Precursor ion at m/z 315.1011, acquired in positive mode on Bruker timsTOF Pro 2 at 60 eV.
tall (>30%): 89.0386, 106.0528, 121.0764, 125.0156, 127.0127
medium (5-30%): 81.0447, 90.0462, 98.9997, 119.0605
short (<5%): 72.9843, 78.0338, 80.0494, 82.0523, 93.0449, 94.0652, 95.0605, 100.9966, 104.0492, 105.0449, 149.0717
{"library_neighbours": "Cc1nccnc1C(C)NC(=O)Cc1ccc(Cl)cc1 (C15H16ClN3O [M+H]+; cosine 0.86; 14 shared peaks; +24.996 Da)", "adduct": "[M+H]+", "candidate_formulas": "C8H17Cl2FN8 (+0.3 ppm), C13H24ClFOS2 (-0.9 ppm), C16H15ClN4O (+1.2 ppm), C19H11FN4 (-9.4 ppm); 65 CHNOPSFCl formulas within 10 ppm", "formula": "C16H15ClN4O", "precursor_ion": "C16H16ClN4O+", "smiles": "Clc1ccccc1Cc1noc(C2CCn3ccnc3C2)n1", "name": "3-[(2-chlorophenyl)methyl]-5-{5H,6H,7H,8H-imidazo[1,2-a]pyridin-7-yl}-1,2,4-oxadiazole"}
